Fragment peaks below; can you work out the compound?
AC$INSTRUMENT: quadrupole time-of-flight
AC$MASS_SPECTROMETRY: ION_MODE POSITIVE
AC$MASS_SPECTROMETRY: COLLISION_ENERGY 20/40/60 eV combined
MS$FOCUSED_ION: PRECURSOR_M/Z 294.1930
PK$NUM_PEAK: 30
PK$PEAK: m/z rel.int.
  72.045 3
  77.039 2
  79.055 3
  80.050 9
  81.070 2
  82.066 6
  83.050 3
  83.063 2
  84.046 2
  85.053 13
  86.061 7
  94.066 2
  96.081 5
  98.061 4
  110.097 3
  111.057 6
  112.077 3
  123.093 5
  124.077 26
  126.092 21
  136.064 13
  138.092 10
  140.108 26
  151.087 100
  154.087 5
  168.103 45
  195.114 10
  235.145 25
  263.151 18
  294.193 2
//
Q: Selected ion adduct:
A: [M+H]+
Q: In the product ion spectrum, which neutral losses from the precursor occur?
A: CH5N (methylamine) to 263.151
Q: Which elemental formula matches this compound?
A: C14H23N5O2
Q: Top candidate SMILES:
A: CNC(C)c1cn(CC(=O)N2CCOCC2C2CC2)nn1
